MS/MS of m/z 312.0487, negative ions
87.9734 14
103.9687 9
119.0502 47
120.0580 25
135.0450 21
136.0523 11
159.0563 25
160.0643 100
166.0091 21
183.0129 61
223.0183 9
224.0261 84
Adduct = [M-H]-
Formula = C12H15N3O3S2
Precursor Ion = C12H14N3O3S2-
Smiles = COc1cc(C)c(S(=O)(=O)Nc2nnc(C)s2)cc1C
Instrument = Bruker timsTOF Pro 2
Collision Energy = 60 eV
Ccs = 171.5
